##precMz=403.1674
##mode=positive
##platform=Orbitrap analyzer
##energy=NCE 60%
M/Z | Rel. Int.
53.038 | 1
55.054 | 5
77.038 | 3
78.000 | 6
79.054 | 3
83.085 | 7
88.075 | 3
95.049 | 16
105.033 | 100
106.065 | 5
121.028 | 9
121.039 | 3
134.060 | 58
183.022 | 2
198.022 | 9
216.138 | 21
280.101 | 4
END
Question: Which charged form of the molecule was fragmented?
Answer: [M+H]+
Question: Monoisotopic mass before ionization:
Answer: 402.1613
Question: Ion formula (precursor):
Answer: C21H27N2O4S+
Question: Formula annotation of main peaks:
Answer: 198.022 C8H8NO3S+; 134.060 C8H8NO+; 121.028 C7H5O2+; 105.033 C7H5O+; 95.049 C6H7O+
Question: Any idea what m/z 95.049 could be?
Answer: C6H7O+
Question: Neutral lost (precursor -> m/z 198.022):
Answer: C13H19NO
Question: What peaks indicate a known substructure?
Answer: 105.033 = benzoyl; 77.038 = phenyl
Question: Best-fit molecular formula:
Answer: C21H26N2O4S
Question: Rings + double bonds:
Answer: 10
Question: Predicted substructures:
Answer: amide; methoxy; sulfonamide; benzene ring
Question: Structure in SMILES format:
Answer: COc1ccccc1NC(=O)c1ccc(S(=O)(=O)N(C)C2CCCCC2)cc1
